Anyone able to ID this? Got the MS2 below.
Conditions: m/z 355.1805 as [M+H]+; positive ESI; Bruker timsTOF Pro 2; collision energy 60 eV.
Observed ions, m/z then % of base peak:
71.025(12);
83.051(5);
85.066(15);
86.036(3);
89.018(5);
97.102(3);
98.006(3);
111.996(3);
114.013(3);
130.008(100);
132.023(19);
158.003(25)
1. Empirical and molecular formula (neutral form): C16H26N4O3S
2. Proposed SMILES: O=C(CSc1n[nH]c(=O)n1CC1CCCO1)NC1CCCCCC1
